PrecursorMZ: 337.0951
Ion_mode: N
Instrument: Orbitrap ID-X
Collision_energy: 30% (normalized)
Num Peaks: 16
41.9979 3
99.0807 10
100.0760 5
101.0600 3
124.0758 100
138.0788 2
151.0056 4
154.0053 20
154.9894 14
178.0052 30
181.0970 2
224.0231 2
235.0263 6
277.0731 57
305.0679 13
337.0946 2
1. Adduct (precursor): [M-H]-
2. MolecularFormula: C16H19ClN2O4
3. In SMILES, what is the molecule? COC(=O)C1=NN(C(=O)c2cccc(Cl)c2)C(O)(C(C)(C)C)C1
